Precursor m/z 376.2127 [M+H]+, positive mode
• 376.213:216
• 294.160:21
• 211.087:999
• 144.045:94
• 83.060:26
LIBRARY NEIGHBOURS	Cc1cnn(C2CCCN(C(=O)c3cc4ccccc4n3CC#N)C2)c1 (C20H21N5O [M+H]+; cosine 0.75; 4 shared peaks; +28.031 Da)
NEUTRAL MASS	375.2059
FORMULA	C22H25N5O
FRAGMENTS	211.087 C13H11N2O+, 144.045 C9H6NO+
SMILES	Cc1cncn1C1CCN(C(=O)c2cn(CCCC#N)c3ccccc23)CC1
INSTRUMENT	Orbitrap ID-X
COLLISION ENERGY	NCE 20/30/60 merged
